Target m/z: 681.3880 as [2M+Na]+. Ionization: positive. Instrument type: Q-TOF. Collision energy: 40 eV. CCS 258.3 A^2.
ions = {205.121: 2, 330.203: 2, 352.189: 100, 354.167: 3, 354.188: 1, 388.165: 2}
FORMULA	C20H27NO3
GROUPS	amide; benzene ring
SMILES	Cc1ccc(CNC(=O)CC2C=CCC2)c(OCC2CCOC2)c1
